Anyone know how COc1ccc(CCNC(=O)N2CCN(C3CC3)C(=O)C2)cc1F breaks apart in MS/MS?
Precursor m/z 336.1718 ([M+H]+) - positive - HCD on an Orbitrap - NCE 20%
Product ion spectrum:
tall [> 30 %] at m/z 113.1069 [C6H13N2+].
medium [5–30 %] at m/z 141.1019 [C7H13N2O+], 139.0863 [C7H11N2O+].
short [≤ 5 %] at m/z 153.0706 [C9H10FO+], 58.0649 [C3H8N+], 336.1711 [C17H23FN3O3+], 96.0804 [C6H10N+].
